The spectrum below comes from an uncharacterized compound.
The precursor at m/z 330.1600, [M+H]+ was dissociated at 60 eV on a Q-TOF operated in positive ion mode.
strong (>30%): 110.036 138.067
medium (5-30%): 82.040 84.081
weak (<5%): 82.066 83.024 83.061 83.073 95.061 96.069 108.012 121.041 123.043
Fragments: 138.067 C6H8N3O+; 110.036 C4H4N3O+; 95.061 C5H7N2+; 84.081 C5H10N+; 82.040 C3H4N3+
Formula: C13H23N5O3S
Smiles: CCn1cc(NC(=O)N(C)C2CCN(S(C)(=O)=O)CC2)cn1
